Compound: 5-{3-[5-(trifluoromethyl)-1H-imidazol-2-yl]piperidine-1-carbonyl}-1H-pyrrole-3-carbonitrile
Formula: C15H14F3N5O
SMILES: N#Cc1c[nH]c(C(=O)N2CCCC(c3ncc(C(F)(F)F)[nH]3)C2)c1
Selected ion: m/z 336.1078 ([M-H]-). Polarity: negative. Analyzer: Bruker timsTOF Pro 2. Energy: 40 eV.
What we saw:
218.0917 / 100.0 [C9H11F3N3-]
116.0253 / 19.6 [C6H2N3-]
296.0946 / 6.3 [C15H11FN5O-]
276.0880 / 3.6 [C15H10N5O-]
198.0841 / 2.9 [C9H10F2N3-]
178.0780 / 2.3 [C9H9FN3-]
158.0726 / 2.1 [C9H8N3-]
Ion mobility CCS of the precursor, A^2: 182.2
